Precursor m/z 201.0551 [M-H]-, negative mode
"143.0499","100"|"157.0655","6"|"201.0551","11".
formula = C12H10O3
fragments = 157.0655 C11H9O-; 143.0499 C10H7O-
class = Phenoxyacetic acid derivatives
name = 2-Naphthoxyacetic acid
smiles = O=C(O)COc1ccc2ccccc2c1
instrument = Orbitrap ID-X
collision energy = 15% (normalized)
